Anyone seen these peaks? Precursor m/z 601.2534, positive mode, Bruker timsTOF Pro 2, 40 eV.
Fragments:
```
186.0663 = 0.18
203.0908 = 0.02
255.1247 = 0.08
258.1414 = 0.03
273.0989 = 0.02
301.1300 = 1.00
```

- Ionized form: [2M+H]+
- State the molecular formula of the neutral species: C15H16N4O3
- Structural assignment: Cc1cc(C(=O)NC2(C(=O)O)CCC2)ccc1-n1cncn1
